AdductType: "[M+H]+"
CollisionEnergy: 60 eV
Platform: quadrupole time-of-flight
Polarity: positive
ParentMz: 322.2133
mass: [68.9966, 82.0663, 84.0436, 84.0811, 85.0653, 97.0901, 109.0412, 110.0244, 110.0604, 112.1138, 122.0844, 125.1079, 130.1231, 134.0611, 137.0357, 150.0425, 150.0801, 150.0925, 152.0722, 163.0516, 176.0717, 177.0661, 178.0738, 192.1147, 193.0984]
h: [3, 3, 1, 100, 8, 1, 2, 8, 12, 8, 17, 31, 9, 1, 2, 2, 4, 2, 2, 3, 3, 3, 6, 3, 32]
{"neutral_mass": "321.2052", "formula": "C17H27N3O3", "smiles": "c1(C(=O)N(CC)CC2CCCO2)c(C)nc(C(C)(C)C)[nH]c1=O"}
